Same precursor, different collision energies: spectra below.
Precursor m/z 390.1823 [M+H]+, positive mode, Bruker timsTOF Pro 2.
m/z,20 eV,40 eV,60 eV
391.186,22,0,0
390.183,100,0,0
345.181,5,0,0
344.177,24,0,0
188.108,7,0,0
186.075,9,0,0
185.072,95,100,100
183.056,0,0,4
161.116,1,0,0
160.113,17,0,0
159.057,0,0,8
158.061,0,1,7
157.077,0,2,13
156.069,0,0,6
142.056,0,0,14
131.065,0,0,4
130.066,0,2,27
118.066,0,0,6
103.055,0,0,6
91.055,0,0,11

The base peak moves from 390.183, C23H24N3O3+, at the lowest energy to 185.072, C11H9N2O+, at the highest.
Fragments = 344.177 C22H22N3O+; 185.072 C11H9N2O+; 160.113 C11H14N+; 157.077 C10H9N2+; 130.066 C9H8N+; 91.055 C7H7+
Formula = C23H23N3O3
Smiles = Cc1ccccc1-n1cc(C(=O)N2CCC(C(=O)O)(c3ccccc3)CC2)cn1
Name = 1-[1-(2-methylphenyl)-1H-pyrazole-4-carbonyl]-4-phenylpiperidine-4-carboxylic acid
